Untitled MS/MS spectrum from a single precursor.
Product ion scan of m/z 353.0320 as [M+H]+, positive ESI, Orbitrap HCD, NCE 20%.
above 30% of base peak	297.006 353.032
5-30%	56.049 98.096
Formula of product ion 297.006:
C12H14BrN2S+
What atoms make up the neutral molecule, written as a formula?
C15H17BrN2OS
Present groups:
amide; benzene ring; thiazole; aryl bromide
Structure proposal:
CCCN(C(=O)CC)c1nc(-c2cccc(Br)c2)cs1
Molecule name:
N-[4-(3-bromophenyl)-1,3-thiazol-2-yl]-N-propylpropanamide
